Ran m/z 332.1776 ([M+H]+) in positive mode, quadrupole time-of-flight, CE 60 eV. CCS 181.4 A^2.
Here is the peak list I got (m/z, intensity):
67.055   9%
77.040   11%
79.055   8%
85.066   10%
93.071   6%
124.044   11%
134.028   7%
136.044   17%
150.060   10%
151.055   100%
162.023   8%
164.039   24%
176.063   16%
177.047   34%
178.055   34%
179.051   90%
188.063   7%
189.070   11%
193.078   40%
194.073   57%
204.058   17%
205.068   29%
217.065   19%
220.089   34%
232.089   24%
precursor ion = C18H23FN3O2+
formula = C18H22FN3O2
rdbe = 9
smiles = COc1ccc2c(NC3CCOC4(CCCC4)C3)ncnc2c1F
name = 8-fluoro-7-methoxy-N-{6-oxaspiro[4.5]decan-9-yl}quinazolin-4-amine
